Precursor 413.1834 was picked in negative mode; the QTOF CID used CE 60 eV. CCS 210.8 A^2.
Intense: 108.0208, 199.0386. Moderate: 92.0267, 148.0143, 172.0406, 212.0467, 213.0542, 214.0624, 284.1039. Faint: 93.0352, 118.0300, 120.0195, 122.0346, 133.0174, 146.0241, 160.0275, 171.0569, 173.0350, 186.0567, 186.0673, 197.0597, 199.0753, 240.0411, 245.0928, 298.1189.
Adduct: [M-H]-
Formula: C21H26N4O5
Fragments: 284.1039 C15H14N3O3-, 108.0208 C4H2N3O-, 92.0267 C4H2N3-
Smiles: O=C(Nc1ccn(CC(=O)N2CCOCC2)n1)c1cccc(OCC2CCCO2)c1
